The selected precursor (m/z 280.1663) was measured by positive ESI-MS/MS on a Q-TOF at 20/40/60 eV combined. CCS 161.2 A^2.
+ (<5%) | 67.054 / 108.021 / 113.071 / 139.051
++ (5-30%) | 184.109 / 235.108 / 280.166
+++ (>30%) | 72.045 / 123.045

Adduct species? [M+H]+. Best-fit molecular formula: C14H21N3O3. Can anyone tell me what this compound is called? 4-(5-ethylfuran-2-carbonyl)-N,N-dimethylpiperazine-1-carboxamide. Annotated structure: CCc1ccc(C(=O)N2CCN(C(=O)N(C)C)CC2)o1.
